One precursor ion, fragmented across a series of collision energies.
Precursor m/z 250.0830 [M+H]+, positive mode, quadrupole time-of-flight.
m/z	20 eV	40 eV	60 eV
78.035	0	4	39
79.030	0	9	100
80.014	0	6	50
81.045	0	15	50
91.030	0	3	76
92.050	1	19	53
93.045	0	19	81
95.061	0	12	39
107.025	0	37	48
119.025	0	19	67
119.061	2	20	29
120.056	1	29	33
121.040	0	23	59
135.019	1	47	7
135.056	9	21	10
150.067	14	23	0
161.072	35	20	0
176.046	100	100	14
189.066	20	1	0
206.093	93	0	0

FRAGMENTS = 206.093 C10H12N3O2+; 189.066 C10H9N2O2+; 176.046 C8H6N3O2+; 150.067 C7H8N3O+; 135.056 C7H7N2O+; 121.040 C6H5N2O+; 120.056 C6H6N3+; 119.025 C6H3N2O+
FORMULA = C11H11N3O4
SMILES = c1(NC(=O)C(C)C(=O)O)cnc2onc(C)c2c1
